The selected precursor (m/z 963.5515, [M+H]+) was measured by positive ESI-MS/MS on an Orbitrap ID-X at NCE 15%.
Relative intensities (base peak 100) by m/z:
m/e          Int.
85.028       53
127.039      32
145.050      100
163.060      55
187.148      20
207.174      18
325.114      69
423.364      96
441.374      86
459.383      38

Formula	C48H82O19
Class	Steroids and steroid derivatives / Steroidal glycosides
Smiles	C12=CCC3C(C)(C(O)CC4(C)C(C(C)CCC(OC5OC(COC6OC(CO)C(O)C(O)C6O)C(O)C(O)C5O)C(C)(C)O)CCC34C)C1CCC(OC1OC(CO)C(O)C(O)C1O)C2(C)C
Name	Mogroside III
